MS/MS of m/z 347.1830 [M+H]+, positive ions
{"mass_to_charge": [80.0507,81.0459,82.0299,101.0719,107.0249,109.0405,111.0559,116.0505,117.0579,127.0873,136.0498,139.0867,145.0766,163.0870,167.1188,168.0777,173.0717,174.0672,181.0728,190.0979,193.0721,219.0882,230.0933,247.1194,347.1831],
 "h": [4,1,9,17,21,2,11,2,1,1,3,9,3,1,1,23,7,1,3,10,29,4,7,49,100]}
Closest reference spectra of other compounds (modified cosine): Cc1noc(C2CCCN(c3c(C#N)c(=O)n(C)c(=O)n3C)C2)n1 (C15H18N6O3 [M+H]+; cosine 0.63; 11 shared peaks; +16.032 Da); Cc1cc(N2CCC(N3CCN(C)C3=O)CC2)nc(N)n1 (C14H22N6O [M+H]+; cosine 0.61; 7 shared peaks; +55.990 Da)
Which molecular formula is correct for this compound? C16H22N6O3
Write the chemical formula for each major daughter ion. 247.1194 C12H15N4O2+, 193.0721 C8H9N4O2+, 168.0777 C7H10N3O2+, 107.0249 C5H3N2O+, 101.0719 C4H9N2O+
Write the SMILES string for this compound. CN1CCN(C2CCN(c3c(C#N)c(=O)n(C)c(=O)n3C)CC2)C1=O
Instrument: Bruker timsTOF Pro 2
Collision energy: stepped 20/40/60 eV
Collision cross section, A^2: 180.1
